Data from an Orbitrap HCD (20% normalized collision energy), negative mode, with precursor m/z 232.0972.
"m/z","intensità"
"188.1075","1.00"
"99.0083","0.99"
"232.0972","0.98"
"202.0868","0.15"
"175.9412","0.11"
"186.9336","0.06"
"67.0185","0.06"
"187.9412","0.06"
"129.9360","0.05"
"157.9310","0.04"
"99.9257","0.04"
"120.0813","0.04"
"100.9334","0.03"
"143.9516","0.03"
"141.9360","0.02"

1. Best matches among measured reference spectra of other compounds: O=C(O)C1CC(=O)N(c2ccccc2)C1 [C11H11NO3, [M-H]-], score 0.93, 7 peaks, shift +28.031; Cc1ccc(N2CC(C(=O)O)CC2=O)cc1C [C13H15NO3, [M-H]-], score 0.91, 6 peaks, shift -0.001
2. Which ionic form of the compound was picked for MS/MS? [M-H]-
3. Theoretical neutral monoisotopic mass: 233.1052
4. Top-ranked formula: C13H15NO3
5. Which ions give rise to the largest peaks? 202.0868 C12H12NO2-, 188.1075 C12H14NO-, 120.0813 C8H10N-, 99.0083 C4H3O3-, 67.0185 C4H3O-
6. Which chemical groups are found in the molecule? carboxylic acid, lactam, benzene ring
7. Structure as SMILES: Cc1cccc(N2CC(C(=O)O)CC2=O)c1C
